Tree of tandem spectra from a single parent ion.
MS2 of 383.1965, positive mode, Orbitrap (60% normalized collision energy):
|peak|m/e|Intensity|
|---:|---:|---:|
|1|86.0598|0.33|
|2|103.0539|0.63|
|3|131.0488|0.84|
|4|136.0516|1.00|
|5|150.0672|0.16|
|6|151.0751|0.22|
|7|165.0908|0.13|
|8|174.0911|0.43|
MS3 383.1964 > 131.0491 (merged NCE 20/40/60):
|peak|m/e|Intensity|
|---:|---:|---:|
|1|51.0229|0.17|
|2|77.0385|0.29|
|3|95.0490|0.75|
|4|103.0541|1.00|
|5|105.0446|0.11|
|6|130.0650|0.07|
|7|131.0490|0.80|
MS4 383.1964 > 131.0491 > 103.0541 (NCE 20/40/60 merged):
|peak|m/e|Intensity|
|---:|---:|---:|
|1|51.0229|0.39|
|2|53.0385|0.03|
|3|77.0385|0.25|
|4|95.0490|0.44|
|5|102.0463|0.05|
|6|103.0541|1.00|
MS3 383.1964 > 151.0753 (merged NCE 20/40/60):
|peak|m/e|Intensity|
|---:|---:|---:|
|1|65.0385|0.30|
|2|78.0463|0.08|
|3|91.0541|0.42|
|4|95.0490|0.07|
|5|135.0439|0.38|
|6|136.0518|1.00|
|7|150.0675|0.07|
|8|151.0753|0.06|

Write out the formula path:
C22H27N2O4+ -(C13H20N2O3)-> C9H7O+ -(CO)-> C8H7+
C22H27N2O4+ -(C13H16N2O2)-> C9H11O2+
1. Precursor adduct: [M+H]+
2. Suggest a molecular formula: C22H26N2O4
3. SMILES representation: C(Cc1cccc(OC)c1OC)C(=O)N1CCNC(=O)CC1c1ccccc1
